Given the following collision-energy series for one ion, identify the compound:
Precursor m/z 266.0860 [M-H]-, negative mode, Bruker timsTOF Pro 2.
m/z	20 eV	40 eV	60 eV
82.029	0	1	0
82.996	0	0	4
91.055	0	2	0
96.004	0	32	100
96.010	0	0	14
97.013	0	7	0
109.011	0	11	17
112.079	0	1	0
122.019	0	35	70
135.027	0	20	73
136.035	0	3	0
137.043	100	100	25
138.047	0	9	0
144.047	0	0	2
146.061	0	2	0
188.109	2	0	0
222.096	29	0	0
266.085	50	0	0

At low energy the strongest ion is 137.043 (C8H9S-), but at high energy 96.004 (C5H4S-) outgrows it.
1. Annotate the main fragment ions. 222.096 C12H16NOS-, 137.043 C8H9S-, 135.027 C8H7S-, 122.019 C7H6S-, 109.011 C6H5S-, 96.010 C4H2NO2-, 96.004 C5H4S-
2. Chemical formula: C13H17NO3S
3. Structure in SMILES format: Cc1ccc(C2C(C(=O)O)CC(=O)N2C(C)C)s1
